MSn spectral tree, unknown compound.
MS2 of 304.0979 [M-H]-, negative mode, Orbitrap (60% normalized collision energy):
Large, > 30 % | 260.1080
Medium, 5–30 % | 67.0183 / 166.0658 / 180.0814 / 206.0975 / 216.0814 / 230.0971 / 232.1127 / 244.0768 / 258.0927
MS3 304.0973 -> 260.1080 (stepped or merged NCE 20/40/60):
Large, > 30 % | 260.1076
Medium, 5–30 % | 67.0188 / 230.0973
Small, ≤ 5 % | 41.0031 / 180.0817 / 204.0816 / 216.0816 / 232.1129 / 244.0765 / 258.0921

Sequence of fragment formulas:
C19H14NO3- -(CO2)-> C18H14NO-
formula: C19H15NO3
smiles: c12ccccc1nc1c(c2C(=O)O)CCCC1=Cc1ccco1
